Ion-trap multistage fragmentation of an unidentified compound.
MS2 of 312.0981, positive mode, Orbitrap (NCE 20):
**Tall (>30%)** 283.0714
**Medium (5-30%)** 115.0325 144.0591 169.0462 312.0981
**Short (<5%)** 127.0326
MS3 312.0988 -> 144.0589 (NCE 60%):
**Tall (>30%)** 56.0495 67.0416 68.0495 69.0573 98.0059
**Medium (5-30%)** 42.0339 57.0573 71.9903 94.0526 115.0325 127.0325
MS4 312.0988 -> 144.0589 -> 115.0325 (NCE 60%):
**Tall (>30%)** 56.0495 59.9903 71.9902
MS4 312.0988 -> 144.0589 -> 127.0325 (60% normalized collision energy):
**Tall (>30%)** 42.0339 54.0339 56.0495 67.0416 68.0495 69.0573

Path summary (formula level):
C14H16F2N3OS+ -(C9H6F2O)-> C5H10N3S+ -(CH3N)-> C4H7N2S+
C14H16F2N3OS+ -(C9H6F2O)-> C5H10N3S+ -(H3N)-> C5H7N2S+
adduct	[M+H]+
formula	C14H15F2N3OS
smiles	NCCc1c[nH]c(=S)n1C1COc2c(F)cc(F)cc2C1
name	Etamicastat
